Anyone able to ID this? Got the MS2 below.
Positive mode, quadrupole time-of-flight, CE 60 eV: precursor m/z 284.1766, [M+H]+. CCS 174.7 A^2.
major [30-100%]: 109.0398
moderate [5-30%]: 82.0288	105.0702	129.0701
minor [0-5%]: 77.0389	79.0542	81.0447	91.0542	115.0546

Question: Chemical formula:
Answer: C17H21N3O
Question: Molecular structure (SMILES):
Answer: Cc1ccc(C2CCN(C(=O)c3cnn(C)c3)CC2)cc1
